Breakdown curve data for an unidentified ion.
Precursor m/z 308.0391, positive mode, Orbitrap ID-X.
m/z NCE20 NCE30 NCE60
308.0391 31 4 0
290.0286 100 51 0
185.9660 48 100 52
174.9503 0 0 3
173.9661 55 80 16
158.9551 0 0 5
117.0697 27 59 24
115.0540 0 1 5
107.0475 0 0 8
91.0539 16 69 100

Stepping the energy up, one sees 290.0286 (C13H13BrN3+) lose its lead to 91.0539 (C7H7+).
Adduct: [M+H]+
Fragments: 290.0286 C13H13BrN3+; 185.9660 C5H5BrN3+; 173.9661 C4H5BrN3+; 117.0697 C9H9+; 91.0539 C7H7+
Formula: C13H14BrN3O
Smiles: OC(CNc1ncc(Br)cn1)Cc1ccccc1
